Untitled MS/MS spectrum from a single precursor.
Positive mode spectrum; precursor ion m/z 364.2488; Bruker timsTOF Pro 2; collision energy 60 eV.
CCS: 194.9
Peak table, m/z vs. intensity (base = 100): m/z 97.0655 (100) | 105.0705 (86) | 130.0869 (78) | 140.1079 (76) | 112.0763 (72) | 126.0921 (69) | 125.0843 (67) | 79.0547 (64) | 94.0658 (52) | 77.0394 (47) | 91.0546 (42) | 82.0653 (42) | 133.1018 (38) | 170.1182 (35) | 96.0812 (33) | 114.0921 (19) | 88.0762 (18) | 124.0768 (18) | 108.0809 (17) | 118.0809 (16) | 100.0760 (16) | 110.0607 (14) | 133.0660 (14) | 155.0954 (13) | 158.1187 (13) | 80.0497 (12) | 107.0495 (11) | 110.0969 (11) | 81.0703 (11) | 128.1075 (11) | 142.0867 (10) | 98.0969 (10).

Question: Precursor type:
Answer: [M+H]+
Question: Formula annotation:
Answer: C21H33NO4
Question: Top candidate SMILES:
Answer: CC(C)(C)c1ccc(OCC(O)CN2CCOC3(CCOCC3)C2)cc1
Question: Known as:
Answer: 1-(4-tert-butylphenoxy)-3-{1,9-dioxa-4-azaspiro[5.5]undecan-4-yl}propan-2-ol
